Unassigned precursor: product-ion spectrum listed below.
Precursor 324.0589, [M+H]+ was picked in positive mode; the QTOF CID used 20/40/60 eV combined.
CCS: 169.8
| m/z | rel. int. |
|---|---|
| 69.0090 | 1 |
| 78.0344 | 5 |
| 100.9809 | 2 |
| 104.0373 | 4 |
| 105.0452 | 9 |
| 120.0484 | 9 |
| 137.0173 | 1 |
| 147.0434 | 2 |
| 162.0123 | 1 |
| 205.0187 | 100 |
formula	C12H13N5O2S2
smiles	O=C(Nc1nnc(-c2ccccn2)s1)N1CCS(=O)CC1
